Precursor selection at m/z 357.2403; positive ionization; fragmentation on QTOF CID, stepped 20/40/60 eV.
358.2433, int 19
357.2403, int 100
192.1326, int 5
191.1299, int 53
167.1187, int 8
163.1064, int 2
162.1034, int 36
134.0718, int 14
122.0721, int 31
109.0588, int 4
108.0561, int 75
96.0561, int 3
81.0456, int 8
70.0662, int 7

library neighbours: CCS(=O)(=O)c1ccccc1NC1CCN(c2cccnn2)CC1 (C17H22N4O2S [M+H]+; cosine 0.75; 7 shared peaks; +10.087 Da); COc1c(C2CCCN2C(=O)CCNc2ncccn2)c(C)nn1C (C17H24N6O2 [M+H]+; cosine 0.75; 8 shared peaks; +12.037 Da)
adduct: [M+H]+
candidate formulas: C19H28N6O (+1.6 ppm), C11H32N8O3S (+3.4 ppm), C15H34ClFN4O2 (-6.8 ppm); 27 CHNOPSFCl formulas within 10 ppm
formula: C19H28N6O
precursor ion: C19H29N6O+
fragments: 191.1299 C10H15N4+; 162.1034 C9H12N3+; 134.0718 C7H8N3+; 122.0721 C6H8N3+; 108.0561 C5H6N3+
groups: secondary amine; piperidine; pyrazole
smiles: Cn1nccc1C1OCCCC1CNC1CCN(c2cccnn2)CC1
